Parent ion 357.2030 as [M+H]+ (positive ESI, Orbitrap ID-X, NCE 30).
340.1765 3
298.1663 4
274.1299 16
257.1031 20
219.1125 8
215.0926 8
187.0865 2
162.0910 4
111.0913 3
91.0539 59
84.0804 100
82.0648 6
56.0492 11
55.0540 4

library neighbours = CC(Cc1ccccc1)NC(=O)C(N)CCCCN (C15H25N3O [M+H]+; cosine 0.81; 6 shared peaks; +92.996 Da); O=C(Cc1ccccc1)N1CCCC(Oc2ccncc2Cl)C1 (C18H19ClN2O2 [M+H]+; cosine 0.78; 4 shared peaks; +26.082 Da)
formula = C18H24N6O2
fragments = 274.1299 C13H16N5O2+; 257.1031 C13H13N4O2+; 91.0539 C7H7+; 84.0804 C5H10N+; 56.0492 C3H6N+
smiles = NC(=O)CCN(Cc1ccccc1)C(=O)c1cn(C2CCNCC2)nn1
